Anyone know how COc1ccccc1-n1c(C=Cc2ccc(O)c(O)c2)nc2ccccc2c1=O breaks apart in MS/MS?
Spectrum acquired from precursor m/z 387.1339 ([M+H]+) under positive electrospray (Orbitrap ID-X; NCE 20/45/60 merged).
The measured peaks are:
- x=120.0442 int=17
- x=123.0438 int=51
- x=137.0470 int=21
- x=190.0651 int=14
- x=208.0759 int=36
- x=221.0712 int=15 assignment=C14H9N2O+
- x=225.0786 int=14
- x=226.0627 int=14
- x=234.0791 int=9 assignment=C15H10N2O+
- x=236.0595 int=26
- x=249.0662 int=17 assignment=C15H9N2O2+
- x=252.0657 int=40
- x=253.0735 int=16
- x=262.0740 int=11 assignment=C16H10N2O2+
- x=268.0972 int=19
- x=387.1344 int=100 assignment=C23H19N2O4+
